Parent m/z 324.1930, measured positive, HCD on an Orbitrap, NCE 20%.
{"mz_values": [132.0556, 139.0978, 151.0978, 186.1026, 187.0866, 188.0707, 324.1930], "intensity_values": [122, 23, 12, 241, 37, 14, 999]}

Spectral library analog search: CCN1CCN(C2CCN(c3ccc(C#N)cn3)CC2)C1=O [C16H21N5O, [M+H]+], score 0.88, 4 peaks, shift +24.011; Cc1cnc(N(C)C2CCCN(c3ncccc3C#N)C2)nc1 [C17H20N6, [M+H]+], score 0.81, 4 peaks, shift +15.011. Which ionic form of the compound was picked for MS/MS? [M+H]+. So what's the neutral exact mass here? 323.1858. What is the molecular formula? C17H21N7. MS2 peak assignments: 186.1026 C11H12N3+, 132.0556 C7H6N3+. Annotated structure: CN(C)c1cc(NC2CCN(c3cc(C#N)ccn3)CC2)ncn1.
